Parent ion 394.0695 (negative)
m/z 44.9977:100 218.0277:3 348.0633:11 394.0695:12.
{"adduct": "[M+HCOO]-", "neutral_mass": "349.0708", "formula": "C13H14F3N3O3S", "fragments": "348.0633 C13H13F3N3O3S-; 218.0277 C11H8NO2S-", "neutral_losses": "CH2O2 (formic acid from the adduct) to 348.0633", "groups": "amide, urea, benzene ring, pyrrolidine, trifluoromethyl", "smiles": "NC(=O)NC1CCN(C(=O)c2ccccc2[S+]([O-])C(F)(F)F)C1", "instrument": "Orbitrap ID-X", "collision_energy": "NCE 15"}
